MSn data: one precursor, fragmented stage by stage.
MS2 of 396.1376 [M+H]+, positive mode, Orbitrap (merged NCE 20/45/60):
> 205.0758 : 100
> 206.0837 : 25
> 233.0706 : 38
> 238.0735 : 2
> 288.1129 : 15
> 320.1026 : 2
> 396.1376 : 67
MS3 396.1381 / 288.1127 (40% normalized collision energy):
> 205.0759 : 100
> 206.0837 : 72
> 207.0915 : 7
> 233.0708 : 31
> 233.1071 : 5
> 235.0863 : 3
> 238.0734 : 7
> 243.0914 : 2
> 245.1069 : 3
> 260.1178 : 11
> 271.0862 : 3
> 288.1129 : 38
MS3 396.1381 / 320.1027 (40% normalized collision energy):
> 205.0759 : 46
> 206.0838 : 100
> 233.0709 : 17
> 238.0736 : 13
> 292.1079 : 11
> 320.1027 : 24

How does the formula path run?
C21H22N3O3S+, minus C3H8O2S gives C18H14N3O+
C21H22N3O3S+, minus C3H8S gives C18H14N3O3+
1. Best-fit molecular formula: C21H21N3O3S
2. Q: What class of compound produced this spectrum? Organic acids and derivatives > Carboxylic acids and derivatives > Amino acids, peptides, and analogues
3. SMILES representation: COC(=O)C(CCSC)NC(=O)c1cc(-c2ccccn2)nc2ccccc12
